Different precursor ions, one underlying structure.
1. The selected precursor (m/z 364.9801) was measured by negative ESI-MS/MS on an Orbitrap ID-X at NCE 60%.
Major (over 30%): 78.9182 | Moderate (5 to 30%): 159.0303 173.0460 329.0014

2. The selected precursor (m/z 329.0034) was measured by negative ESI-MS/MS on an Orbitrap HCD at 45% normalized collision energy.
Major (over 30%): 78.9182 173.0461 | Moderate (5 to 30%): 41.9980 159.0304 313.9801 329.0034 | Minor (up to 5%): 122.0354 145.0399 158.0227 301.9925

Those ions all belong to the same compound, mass 330.0107 from 364.9801 as [M+Cl]-; 330.0107 from 329.0034 as [M-H]-.
FORMULA	C14H11BrN4O
FRAGMENTS	from the [M-H]- precursor, 313.9801 C13H7BrN4O-; 173.0461 C8H5N4O-; 159.0304 C7H3N4O-; 78.9182 Br-; 41.9980 CNO-
SMILES	c1nc2cc(C)nn2cc1NC(=O)c1cccc(Br)c1
